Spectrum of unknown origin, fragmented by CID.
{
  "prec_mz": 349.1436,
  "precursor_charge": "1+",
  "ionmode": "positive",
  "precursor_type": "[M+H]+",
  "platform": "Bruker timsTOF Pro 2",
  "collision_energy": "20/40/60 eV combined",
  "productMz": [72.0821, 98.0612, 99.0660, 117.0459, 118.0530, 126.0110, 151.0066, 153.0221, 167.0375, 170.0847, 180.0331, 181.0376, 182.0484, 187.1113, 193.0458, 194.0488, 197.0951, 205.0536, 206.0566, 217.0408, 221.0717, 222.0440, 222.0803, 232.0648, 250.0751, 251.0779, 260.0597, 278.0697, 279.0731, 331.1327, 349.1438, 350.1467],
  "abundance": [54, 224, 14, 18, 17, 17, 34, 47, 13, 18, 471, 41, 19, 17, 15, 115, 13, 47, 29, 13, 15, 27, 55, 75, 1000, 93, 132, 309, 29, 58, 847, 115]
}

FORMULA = C17H21ClN4O2
NAME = 5-chloro-2-[3-hydroxy-3-(pyrrolidine-1-carbonyl)piperidin-1-yl]-4-methylpyridine-3-carbonitrile
SMILES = Cc1c(Cl)cnc(N2CCCC(O)(C(=O)N3CCCC3)C2)c1C#N
